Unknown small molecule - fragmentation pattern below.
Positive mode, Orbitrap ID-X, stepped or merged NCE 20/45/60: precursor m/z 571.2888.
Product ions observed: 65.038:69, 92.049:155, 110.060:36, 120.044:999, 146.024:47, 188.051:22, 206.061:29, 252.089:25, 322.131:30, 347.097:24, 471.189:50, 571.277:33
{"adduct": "[M+H]+", "neutral_mass": "570.2815", "precursor_ion": "C29H35N10O3+", "formula": "C29H34N10O3", "class": "N-phenylureas", "smiles": "CCn1nnc2c(N3CCOCC3)nc(-c3ccc(NC(=O)Nc4ccc(C(=O)N5CCN(C)CC5)cc4)cc3)nc21"}
